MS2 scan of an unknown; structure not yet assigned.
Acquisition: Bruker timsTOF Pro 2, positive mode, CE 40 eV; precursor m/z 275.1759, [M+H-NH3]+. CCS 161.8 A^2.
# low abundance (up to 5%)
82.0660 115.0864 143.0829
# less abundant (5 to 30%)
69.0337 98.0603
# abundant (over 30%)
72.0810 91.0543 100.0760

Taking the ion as [M+H-NH3]+, the neutral mass is 275.1759 + 16.0193 = 291.1952 Da.
Mass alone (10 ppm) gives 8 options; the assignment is C16H25N3O2, error +1.7 ppm, RDBE 6.
Fragment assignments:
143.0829 C6H11N2O2+, loss of C10H12
100.0760 C5H10NO+, loss of C11H13NO
98.0603 C5H8NO+, loss of C11H15NO
91.0543 C7H7+, loss of C9H16N2O2; benzyl/tropylium
72.0810 C4H10N+, loss of C12H13NO2
69.0337 C4H5O+, loss of C12H18N2O
Substructures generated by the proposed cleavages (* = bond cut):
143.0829 *C(=O)NCC(C)(C)C(N)=O
100.0760 *CC(C)(C)C(N)=O
98.0603 *CC(C)(C)C(N)=O
91.0543 *Cc1ccccc1
Hence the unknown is CC(CCc1ccccc1)NC(=O)NCC(C)(C)C(N)=O, corresponding to C16H25N3O2.
